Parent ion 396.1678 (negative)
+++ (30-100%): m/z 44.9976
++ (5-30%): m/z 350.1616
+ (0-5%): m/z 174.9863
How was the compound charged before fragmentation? [M+HCOO]-. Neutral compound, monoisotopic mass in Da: 351.1695. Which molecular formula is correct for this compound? C19H21N5O2. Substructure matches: amide; pyridine; piperidine; furan. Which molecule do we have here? N-[(5-METHYLFURAN-2-YL)METHYL]-1-{PYRIDO[2,3-B]PYRAZIN-7-YL}PIPERIDINE-4-CARBOXAMIDE. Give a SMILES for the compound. C1CC(C(=O)NCc2ccc(C)o2)CCN1c1cnc2nccnc2c1. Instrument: Orbitrap ID-X. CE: 15% (normalized).
